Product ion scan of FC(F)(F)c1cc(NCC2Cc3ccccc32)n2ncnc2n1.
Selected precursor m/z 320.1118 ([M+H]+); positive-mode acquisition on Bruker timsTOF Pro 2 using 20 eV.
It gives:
# Tall, >30%
117.0703 [C9H9+] / 320.1120 [C15H13F3N5+]
# Medium, 5-30%
204.0498 [C6H5F3N5+]
# Short, <5%
115.0545 [C9H7+]
CCS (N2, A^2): 169.1
